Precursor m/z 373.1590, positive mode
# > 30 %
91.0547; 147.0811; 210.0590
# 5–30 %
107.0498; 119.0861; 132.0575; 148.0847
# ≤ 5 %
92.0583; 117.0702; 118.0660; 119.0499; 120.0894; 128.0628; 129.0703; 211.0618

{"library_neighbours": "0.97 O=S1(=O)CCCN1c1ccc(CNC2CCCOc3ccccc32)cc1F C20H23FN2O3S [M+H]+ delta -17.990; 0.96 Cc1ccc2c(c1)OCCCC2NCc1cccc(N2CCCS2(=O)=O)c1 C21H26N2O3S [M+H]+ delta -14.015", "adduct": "[M+H]+", "formula": "C20H24N2O3S", "fragments": "210.0590 C10H12NO2S+, 147.0811 C10H11O+, 132.0575 C9H8O+, 119.0861 C9H11+, 118.0660 C8H8N+, 107.0498 C7H7O+, 91.0547 C7H7+", "diagnostic_ions": "91.0547 = benzyl/tropylium", "rdbe": "10", "smiles": "c1c(CNC2CCCOc3ccccc32)cccc1N1CCCS1(=O)=O", "name": "2-(3-{[(2,3,4,5-tetrahydro-1-benzoxepin-5-yl)amino]methyl}phenyl)-1lambda6,2-thiazolidine-1,1-dione", "instrument": "Bruker timsTOF Pro 2", "collision_energy": "40 eV", "ccs": "185.1"}
